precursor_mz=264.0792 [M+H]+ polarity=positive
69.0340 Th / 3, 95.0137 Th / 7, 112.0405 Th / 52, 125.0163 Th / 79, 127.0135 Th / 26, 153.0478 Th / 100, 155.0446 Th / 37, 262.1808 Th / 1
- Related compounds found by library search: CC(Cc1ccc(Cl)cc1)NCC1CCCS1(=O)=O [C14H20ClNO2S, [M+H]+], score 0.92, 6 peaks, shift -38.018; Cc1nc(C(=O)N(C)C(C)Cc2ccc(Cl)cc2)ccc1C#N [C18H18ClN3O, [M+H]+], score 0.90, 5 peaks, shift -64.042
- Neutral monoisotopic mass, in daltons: 263.0713
- Possible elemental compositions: C5H16ClFN5O2P (+1.9 ppm), C14H14ClNO2 (+2.3 ppm), C6H12F3N3O5 (-3.7 ppm); 31 CHNOPSFCl formulas within 10 ppm
- Formula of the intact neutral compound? C14H14ClNO2
- SMILES: CCC(NC(=O)c1ccoc1)c1ccc(Cl)cc1
- Instrument: Bruker timsTOF Pro 2
- CE: 20 eV
- CCS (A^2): 158.4
